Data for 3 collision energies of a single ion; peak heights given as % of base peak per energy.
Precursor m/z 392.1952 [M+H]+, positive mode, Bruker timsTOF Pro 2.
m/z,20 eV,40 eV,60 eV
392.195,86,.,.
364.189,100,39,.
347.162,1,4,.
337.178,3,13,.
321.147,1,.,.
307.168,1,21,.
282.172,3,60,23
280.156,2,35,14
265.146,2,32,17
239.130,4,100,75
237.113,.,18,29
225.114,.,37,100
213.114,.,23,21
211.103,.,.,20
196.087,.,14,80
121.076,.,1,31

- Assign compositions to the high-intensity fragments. 282.172 C16H20N5+; 280.156 C16H18N5+; 265.146 C16H17N4+; 239.130 C14H15N4+; 237.113 C14H13N4+; 225.114 C13H13N4+; 213.114 C12H13N4+; 196.087 C12H10N3+
- Which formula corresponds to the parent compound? C19H21N9O
- SMILES: O=C(Cn1cnnn1)N1CCN(c2nc(-c3cccnc3)nc3c2CCC3)CC1
